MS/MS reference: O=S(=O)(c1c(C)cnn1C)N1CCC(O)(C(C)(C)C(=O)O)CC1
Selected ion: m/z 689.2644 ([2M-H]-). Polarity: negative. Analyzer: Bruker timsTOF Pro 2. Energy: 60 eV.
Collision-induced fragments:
BIG PEAKS (above 30% of base peak): m/z 87.046
MID-SIZE PEAKS (5-30%): m/z 69.036, 174.034
SMALL PEAKS (below 5%): m/z 159.024
